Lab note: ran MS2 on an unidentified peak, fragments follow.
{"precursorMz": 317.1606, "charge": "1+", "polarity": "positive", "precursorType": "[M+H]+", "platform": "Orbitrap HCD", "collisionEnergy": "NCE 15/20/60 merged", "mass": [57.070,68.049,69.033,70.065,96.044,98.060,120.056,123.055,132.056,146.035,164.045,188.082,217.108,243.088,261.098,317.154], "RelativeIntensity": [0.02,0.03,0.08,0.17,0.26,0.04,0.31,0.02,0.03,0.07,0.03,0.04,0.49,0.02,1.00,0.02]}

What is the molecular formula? C16H20N4O3
So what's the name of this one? tert-butyl 3-[3-(pyridin-2-yl)-1,2,4-oxadiazol-5-yl]pyrrolidine-1-carboxylate
Annotation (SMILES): CC(C)(C)OC(=O)N1CCC(c2nc(-c3ccccn3)no2)C1
